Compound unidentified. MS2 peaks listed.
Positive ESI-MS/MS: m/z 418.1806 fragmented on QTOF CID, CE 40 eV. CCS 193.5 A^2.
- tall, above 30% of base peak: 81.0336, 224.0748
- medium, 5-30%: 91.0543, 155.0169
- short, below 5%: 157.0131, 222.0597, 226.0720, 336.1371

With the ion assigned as [M+H]+, the free molecule has mass 418.1806 - 1.0073 = 417.1733.
Mass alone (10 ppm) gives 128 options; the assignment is C21H27N3O4S, error +2.6 ppm, RDBE 10.
Fragment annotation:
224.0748 C11H14NO2S+, loss of C10H14N2O2
155.0169 C7H7O2S+, loss of C14H21N3O2
91.0543 C7H7+, loss of C14H21N3O4S
81.0336 C5H5O+, loss of C16H23N3O3S
Fragment-to-structure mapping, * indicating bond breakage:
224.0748 *C1CCCN1S(=O)(=O)c1ccc(C)cc1
155.0169 *S(=O)(=O)c1ccc(C)cc1
91.0543 *c1ccc(C)cc1
81.0336 *Cc1ccco1
In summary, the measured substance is Cc1ccc(S(=O)(=O)N2CCCC2C(=O)N2CCN(Cc3ccco3)CC2)cc1, of composition C21H27N3O4S.
